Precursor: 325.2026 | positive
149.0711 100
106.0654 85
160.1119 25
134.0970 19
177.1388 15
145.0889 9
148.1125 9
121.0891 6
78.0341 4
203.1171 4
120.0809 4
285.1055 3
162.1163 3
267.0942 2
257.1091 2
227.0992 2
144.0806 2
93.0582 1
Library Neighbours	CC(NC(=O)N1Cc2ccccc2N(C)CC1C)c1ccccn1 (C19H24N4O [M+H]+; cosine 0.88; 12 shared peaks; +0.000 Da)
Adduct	[M+H]+
Formula	C19H24N4O
Groups	aniline nitrogen, urea, benzene ring, pyridine
Smiles	CC1CN(C)c2ccccc2CN1C(=O)NCCc1ccccn1
Instrument	Bruker timsTOF Pro 2
Collision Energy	40 eV
Ccs	176.2
